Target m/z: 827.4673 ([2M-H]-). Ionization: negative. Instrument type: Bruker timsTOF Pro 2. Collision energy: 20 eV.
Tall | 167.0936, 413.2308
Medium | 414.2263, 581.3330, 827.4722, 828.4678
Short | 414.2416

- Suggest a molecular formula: C21H30N6O3
- Which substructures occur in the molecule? amide; urea; benzene ring; piperidine
- Translate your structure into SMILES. CCCN(CCC)C(=O)c1ccc(NC(=O)N2CCC(c3nc(=O)[nH][nH]3)CC2)cc1
